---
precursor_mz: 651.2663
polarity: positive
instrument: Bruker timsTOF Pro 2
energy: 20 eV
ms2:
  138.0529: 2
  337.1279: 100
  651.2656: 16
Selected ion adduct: [2M+Na]+
What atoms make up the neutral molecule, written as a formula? C16H18N4O3
Can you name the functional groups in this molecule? carboxylic acid, urea, benzene ring, pyrrolidine, pyrazole
Please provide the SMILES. c1(-c2ccccc2)cn(C)nc1NC(=O)N1CCC(C(=O)O)C1
